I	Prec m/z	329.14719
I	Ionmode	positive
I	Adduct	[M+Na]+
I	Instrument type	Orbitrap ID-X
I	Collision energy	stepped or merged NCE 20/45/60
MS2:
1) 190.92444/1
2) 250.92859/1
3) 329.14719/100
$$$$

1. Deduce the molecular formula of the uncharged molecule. C16H22N2O4
